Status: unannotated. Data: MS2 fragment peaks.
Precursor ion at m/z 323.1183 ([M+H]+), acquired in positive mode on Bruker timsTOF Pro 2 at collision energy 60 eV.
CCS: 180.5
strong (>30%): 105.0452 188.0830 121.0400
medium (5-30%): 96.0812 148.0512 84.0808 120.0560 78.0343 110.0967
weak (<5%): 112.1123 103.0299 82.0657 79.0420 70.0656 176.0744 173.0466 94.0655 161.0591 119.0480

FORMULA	C14H18N4O3S
SMILES	CC(C)C(c1nc(-c2ccncc2)no1)N1CCCS1(=O)=O
NAME	2-{2-methyl-1-[3-(pyridin-4-yl)-1,2,4-oxadiazol-5-yl]propyl}-1lambda6,2-thiazolidine-1,1-dione
